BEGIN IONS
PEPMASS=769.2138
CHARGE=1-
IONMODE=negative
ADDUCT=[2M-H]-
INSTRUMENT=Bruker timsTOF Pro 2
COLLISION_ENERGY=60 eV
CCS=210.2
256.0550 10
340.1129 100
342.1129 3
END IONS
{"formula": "C19H19N3O4S", "fragments": "256.0550 C13H10N3OS-", "smiles": "Cc1c(C(=O)Nc2ccc3sc(C(=O)O)cc3c2)cnn1C1CCOCC1"}
